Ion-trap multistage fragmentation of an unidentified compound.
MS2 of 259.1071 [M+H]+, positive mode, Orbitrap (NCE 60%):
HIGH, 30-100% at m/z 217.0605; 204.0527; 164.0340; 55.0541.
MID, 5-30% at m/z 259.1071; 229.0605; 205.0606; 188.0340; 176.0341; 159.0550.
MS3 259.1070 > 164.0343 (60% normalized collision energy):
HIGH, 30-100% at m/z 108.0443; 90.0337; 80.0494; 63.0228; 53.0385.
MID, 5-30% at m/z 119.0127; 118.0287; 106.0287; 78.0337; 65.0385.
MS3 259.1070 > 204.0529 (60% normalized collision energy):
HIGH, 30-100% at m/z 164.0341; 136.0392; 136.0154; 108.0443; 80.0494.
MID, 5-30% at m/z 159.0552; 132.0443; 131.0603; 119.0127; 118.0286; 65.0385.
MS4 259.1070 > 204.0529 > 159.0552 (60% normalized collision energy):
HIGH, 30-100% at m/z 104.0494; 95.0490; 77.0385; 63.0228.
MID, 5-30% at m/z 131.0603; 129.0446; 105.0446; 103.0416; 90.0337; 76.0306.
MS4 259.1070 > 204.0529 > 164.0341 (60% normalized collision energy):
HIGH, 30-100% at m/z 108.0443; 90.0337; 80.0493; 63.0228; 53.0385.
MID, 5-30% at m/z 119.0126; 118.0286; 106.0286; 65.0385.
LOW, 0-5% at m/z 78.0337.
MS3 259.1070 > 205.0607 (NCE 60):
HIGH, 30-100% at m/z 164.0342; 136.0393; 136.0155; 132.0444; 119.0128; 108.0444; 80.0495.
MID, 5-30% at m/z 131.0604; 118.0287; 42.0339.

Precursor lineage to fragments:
C14H15N2O3+ -(C4H7)-> C10H8N2O3+ -(CHO2)-> C9H7N2O+
C14H15N2O3+ -(C4H7)-> C10H8N2O3+ -(C2H2N)-> C8H6NO3+
C14H15N2O3+ -(C4H6)-> C10H9N2O3+
- Molecular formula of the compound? C14H14N2O3
- Output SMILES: C1CCCCn2c1nc1cc(C(=O)O)ccc1c2=O
